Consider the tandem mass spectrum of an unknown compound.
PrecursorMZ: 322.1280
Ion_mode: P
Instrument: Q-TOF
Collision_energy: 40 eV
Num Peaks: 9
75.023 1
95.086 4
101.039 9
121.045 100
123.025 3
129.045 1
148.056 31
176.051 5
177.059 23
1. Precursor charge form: [M+H]+
2. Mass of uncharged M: 321.1199
3. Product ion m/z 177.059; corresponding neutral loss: C7H13OS
4. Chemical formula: C17H20FNO2S
5. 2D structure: O=S(Cc1coc(-c2cccc(F)c2)n1)CC1CCCCC1
